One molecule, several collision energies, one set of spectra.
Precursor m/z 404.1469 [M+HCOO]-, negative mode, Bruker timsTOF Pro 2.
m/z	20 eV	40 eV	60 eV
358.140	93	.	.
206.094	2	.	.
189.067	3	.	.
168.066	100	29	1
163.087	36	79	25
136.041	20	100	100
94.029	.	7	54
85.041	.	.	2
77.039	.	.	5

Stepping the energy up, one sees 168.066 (C8H10NO3-) lose its lead to 136.041 (C7H6NO2-).
Formula	C18H21N3O5
Smiles	COC(=O)c1cc(CNC(=O)NCCNC(=O)c2ccccc2)oc1C
Name	methyl 2-methyl-5-[({[2-(phenylformamido)ethyl]carbamoyl}amino)methyl]furan-3-carboxylate
